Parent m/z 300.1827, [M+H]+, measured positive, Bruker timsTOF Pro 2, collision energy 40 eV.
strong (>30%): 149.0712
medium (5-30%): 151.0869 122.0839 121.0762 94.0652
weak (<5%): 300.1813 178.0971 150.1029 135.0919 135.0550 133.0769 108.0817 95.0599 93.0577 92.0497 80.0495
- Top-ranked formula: C16H21N5O
- Annotated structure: c1nn(C)cc1C1CCCN1C(=O)c1ccc(N(C)C)nc1
